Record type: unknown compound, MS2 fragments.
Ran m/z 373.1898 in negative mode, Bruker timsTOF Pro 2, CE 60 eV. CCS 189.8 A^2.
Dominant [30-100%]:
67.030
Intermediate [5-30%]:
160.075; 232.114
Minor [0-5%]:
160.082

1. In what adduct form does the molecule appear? [M+HCOO]-
2. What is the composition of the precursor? C19H25N4O4-
3. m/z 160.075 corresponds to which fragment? C10H10NO-
4. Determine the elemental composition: C18H24N4O2
5. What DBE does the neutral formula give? 9
6. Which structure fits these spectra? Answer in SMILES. CCC(C)NC(=O)c1cccc(CNC(=O)CCn2cccn2)c1
